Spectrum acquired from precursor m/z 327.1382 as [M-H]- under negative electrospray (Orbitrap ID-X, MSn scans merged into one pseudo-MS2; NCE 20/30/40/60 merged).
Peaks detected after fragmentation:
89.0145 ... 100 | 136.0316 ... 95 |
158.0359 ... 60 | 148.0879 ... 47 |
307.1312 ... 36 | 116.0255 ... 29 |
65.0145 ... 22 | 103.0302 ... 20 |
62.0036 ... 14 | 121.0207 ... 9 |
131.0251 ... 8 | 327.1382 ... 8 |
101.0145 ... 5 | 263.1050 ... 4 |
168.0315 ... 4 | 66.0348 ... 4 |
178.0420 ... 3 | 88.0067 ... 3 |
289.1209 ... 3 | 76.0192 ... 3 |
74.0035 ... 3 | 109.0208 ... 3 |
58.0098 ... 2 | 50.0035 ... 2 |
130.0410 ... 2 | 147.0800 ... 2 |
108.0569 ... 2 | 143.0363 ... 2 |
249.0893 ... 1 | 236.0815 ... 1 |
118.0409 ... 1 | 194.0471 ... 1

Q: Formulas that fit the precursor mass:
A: C16H17FN6O (+2.1 ppm), C14H22FN4O2P (-2.9 ppm), C16H25FN2S2 (+3.5 ppm), C15H27ClF2OS (+4.7 ppm); 25 CHNOPSFCl formulas within 5 ppm
Q: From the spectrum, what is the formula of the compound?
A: C16H17FN6O
Q: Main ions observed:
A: 158.0359 C8H4N3O-, 136.0316 C6H3FN3-, 89.0145 C5HN2-
Q: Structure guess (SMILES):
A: N#Cc1cnc(NCC2CCC(c3nc(C4CC4)n[nH]3)O2)c(F)c1
Q: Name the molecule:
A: 6-({[(2R,5S)-5-(3-cyclopropyl-1H-1,2,4-triazol-5-yl)oxolan-2-yl]methyl}amino)-5-fluoropyridine-3-carbonitrile
